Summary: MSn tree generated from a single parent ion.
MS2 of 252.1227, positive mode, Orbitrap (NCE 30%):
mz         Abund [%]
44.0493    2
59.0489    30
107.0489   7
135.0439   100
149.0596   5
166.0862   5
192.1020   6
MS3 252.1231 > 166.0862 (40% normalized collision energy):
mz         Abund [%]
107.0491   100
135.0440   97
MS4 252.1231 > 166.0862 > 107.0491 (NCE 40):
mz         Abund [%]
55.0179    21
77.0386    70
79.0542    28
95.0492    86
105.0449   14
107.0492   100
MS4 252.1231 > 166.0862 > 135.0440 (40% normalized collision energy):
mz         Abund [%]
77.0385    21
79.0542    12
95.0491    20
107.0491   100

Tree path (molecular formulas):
C13H18NO4+ -(C4H6O2)-> C9H12NO2+ -(C2H5NO)-> C7H7O+
C13H18NO4+ -(C4H6O2)-> C9H12NO2+ -(CH5N)-> C8H7O2+
{"adduct": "[M+H]+", "formula": "C13H17NO4", "smiles": "C(=O)(O)c1ccc(CN(C)C(=O)C(C)OC)cc1"}
